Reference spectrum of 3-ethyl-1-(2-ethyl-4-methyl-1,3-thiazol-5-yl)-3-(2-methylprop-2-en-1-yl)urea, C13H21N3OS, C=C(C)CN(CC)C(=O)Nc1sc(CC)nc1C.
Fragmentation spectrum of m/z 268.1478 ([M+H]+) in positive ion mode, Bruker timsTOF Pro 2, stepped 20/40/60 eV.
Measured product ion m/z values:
m/z            Rel. Int. [%]  assignment
--------------------------------------------
268.149        8              C13H22N3OS+
169.043        100            C7H9N2OS+
154.020        15             C6H6N2OS+
141.012        4              C5H5N2OS+
126.025        3              C5H6N2S+
114.001        5
100.113        4              C6H14N+
70.996         2
Collision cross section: 163.6
